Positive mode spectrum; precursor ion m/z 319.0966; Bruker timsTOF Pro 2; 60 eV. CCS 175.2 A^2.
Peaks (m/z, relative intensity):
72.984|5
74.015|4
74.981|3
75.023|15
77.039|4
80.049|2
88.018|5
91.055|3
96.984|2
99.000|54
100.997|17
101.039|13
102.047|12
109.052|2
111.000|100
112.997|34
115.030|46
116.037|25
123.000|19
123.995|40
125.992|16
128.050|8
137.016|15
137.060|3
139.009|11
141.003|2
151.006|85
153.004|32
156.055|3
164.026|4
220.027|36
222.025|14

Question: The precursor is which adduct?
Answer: [M+H-NH3]+
Question: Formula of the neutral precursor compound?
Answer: C15H18ClN5O2
Question: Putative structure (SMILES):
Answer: Cc1nn(-c2cccc(Cl)c2)nc1C(=O)N(CC(N)=O)C(C)C
Question: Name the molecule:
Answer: 2-{1-[2-(3-chlorophenyl)-5-methyl-2H-1,2,3-triazol-4-yl]-N-(propan-2-yl)formamido}acetamide
